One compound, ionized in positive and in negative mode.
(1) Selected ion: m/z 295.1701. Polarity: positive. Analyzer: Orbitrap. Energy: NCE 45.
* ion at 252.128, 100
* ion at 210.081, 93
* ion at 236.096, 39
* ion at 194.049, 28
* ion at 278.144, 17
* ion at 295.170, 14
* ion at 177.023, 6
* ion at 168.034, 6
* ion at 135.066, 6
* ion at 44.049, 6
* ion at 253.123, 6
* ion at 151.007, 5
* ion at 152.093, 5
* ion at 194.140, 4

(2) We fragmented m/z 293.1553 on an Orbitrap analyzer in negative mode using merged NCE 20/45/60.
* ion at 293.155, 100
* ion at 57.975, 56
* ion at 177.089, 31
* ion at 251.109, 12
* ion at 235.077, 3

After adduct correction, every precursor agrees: 294.1628 from 295.1701 as [M+H]+; 294.1626 from 293.1553 as [M-H]-.
Elemental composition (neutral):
C13H22N6S
For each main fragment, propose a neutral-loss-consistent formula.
from the [M-H]- precursor, 251.109 C10H15N6S-, 235.077 C9H11N6S-, 177.089 C7H9N6-
Structure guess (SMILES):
C(C)CSc1nc(NCCC)c2cnn(CCN)c2n1
